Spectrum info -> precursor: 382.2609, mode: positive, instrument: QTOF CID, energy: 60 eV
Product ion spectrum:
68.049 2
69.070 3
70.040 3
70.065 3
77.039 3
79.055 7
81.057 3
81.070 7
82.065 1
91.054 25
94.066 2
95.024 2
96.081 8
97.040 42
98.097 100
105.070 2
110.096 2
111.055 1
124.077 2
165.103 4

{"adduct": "[M+H]+", "formula": "C22H31N5O", "fragments": "98.097 C6H12N+; 97.040 C4H5N2O+; 96.081 C6H10N+; 91.054 C7H7+; 81.070 C6H9+", "smiles": "O=C(NCC1(Cc2ccccc2)CCCC1)N1CCC(Cn2ccnn2)CC1", "name": "N-[(1-benzylcyclopentyl)methyl]-4-[(1H-1,2,3-triazol-1-yl)methyl]piperidine-1-carboxamide"}
